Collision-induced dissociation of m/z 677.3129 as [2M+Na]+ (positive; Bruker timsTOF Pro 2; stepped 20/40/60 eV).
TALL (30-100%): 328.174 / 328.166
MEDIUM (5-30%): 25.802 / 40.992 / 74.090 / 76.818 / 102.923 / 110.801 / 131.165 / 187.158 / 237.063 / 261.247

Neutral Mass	327.1617
Formula	C15H25N3O3S
Rdbe	5
Smiles	CC(C)n1ccc(CC(=O)N2CCCCC2CS(C)(=O)=O)n1
